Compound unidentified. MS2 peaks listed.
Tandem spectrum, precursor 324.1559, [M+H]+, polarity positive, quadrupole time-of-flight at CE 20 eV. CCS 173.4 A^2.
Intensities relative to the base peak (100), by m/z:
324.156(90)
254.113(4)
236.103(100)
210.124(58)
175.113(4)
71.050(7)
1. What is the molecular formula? C15H21N3O5
2. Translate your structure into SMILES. Cn1nc(C2CCCN(C(=O)OC3CCOC3)C2)cc1C(=O)O
